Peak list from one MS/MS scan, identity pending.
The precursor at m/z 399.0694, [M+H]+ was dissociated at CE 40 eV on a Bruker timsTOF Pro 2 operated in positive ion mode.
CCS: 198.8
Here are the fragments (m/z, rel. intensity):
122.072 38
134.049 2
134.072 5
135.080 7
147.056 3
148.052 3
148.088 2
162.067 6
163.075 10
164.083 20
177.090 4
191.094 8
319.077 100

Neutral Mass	398.0616
Precursor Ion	C16H17ClFN4O3S+
Fragments	319.077 C15H13ClFN4O+
Formula	C16H16ClFN4O3S
Rdbe	10
Groups	aniline nitrogen, sulfonamide, benzene ring, pyrazole, aryl fluoride, aryl chloride
Smiles	Cc1c(-c2cc(CN(c3ccc(Cl)cc3F)S(C)(=O)=O)on2)cnn1C
